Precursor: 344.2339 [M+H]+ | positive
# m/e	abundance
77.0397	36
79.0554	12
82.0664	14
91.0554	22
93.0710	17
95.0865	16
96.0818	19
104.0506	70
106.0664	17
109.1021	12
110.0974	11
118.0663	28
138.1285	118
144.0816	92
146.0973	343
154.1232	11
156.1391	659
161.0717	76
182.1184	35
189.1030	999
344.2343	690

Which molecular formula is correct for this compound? C20H29N3O2
Write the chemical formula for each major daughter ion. 189.1030 C11H13N2O+, 161.0717 C9H9N2O+, 156.1391 C9H18NO+, 146.0973 C10H12N+, 144.0816 C10H10N+, 138.1285 C9H16N+, 104.0506 C7H6N+, 77.0397 C6H5+
Record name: 4-(oxolan-2-yl)-N-(1-phenylpyrrolidin-3-yl)piperidine-1-carboxamide
2D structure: C1C(NC(=O)N2CCC(C3CCCO3)CC2)CCN1c1ccccc1
Which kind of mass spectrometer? Bruker timsTOF Pro 2
CE: 20/40/60 eV combined
CCS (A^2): 191.0
